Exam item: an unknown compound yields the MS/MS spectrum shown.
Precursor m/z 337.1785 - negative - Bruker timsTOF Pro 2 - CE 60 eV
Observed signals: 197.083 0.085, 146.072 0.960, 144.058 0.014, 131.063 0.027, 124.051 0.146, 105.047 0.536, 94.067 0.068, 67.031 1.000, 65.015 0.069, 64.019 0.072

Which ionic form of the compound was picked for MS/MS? [M-H]-
From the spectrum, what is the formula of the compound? C18H22N6O
Present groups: amide, aniline nitrogen, nitrile, pyridine, piperidine, pyrazole
In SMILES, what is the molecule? CNC(=O)c1ccn(C2CCCN(c3cc(C)nc(C)c3C#N)C2)n1
